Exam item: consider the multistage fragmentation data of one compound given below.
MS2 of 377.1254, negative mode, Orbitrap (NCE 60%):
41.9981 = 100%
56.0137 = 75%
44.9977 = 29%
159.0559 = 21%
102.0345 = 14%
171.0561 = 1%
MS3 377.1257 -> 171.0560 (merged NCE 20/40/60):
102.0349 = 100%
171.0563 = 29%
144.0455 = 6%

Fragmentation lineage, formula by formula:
C20H17N4O4- -(C10H10N2O3)-> C10H7N2O-
Adduct: [M+HCOO]-
Formula: C19H16N4O2
Smiles: CC(Cc1nc(-c2ccccc2)no1)NC(=O)c1cccc(C#N)c1
